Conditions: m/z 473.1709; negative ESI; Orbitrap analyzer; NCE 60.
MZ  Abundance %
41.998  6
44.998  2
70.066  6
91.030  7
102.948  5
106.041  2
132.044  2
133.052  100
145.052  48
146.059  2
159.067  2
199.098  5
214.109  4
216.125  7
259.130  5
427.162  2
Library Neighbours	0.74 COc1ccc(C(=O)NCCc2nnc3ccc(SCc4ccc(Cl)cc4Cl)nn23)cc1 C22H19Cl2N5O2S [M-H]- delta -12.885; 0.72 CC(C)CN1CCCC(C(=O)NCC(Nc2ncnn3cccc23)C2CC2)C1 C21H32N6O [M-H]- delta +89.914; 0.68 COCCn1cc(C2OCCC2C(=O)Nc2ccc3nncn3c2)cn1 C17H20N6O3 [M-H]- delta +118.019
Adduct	[M+HCOO]-
Formula	C21H25ClN6O2
Rdbe	12
Class	Carboxylic acids and derivatives / Amino acids, peptides, and analogues
Smiles	NC1(C(=O)NC(CCO)c2ccc(Cl)cc2)CCN(c2ncnc3[nH]ccc23)CC1
Name	capivasertib
